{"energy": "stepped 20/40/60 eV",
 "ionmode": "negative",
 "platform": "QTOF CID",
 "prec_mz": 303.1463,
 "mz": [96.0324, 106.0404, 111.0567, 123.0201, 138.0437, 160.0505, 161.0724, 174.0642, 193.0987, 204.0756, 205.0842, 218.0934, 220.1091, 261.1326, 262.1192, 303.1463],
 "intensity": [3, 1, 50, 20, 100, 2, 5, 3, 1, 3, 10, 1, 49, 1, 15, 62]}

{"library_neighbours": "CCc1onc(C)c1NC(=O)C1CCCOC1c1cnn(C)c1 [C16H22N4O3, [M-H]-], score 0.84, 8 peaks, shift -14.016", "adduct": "[M-H]-", "candidate_formulas": "C15H20N4O3 (+0.1 ppm), C15H28O2S2 (+1.7 ppm), C10H20F4N4O2 (+4.4 ppm), C15H20F4N2 (-8.8 ppm); 21 CHNOPSFCl formulas within 10 ppm", "formula": "C15H20N4O3", "precursor_ion": "C15H19N4O3-", "fragments": "262.1192 C13H16N3O3-, 161.0724 C9H9N2O-, 138.0437 C6H6N2O2-, 123.0201 C5H3N2O2-, 111.0567 C5H7N2O-", "smiles": "Cc1noc(C)c1NC(=O)C1CCCOC1c1cnn(C)c1"}
